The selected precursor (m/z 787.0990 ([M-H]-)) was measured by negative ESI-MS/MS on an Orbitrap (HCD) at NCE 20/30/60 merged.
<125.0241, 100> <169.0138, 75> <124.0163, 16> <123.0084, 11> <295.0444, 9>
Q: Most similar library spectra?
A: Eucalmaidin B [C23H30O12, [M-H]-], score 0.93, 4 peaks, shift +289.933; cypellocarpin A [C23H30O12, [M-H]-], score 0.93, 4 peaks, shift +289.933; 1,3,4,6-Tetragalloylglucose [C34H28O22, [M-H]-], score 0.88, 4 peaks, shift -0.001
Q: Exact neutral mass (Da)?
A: 788.1072
Q: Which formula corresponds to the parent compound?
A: C34H28O22
Q: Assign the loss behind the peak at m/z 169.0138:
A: C27H22O17
Q: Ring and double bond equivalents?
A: 21
Q: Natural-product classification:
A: Shikimates and Phenylpropanoids; Phenolic acids (C6-C1); Gallotannins
Q: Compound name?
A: 1,2,4,6-tetragalloylglucose
Q: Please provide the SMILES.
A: c1c(C(=O)OCC2OC(OC(=O)c3cc(O)c(O)c(O)c3)C(OC(=O)c3cc(O)c(O)c(O)c3)C(O)C2OC(=O)c2cc(O)c(O)c(O)c2)cc(O)c(O)c1O
